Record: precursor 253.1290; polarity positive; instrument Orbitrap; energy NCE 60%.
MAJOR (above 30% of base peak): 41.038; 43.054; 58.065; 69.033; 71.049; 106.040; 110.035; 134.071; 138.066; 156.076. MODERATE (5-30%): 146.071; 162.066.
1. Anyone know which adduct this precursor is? [M+H]+
2. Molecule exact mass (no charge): 252.1222
3. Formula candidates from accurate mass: C11H16N4O3 (-2.0 ppm), C10H20O7 (+3.3 ppm), C11H19ClF2N2 (+4.9 ppm); 6 CHNOPSFCl formulas within 5 ppm
4. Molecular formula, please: C11H16N4O3
5. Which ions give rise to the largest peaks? 138.066 C6H8N3O+, 134.071 C7H8N3+, 110.035 C4H4N3O+, 71.049 C4H7O+, 69.033 C4H5O+, 58.065 C3H8N+, 43.054 C3H7+, 41.038 C3H5+
6. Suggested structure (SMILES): CCn1cc(NC(=O)C2CCOC2)c(C(N)=O)n1
